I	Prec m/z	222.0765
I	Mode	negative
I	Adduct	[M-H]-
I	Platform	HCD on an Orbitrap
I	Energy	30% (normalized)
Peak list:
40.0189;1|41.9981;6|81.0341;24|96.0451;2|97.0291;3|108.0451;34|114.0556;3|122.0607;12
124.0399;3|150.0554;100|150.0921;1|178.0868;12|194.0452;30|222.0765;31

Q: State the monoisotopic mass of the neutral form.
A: 223.0845
Q: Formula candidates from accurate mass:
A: C6H14ClN5O2 (+0.8 ppm), C9H15F2NOS (-2.1 ppm), C12H14FNS (+3.0 ppm), C11H13NO4 (-3.1 ppm)
Q: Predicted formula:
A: C11H13NO4
Q: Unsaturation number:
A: 6
Q: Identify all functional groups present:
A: carboxylic acid; amide; furan
Q: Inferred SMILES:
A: Cc1occc1C(=O)NC1(C(=O)O)CCC1
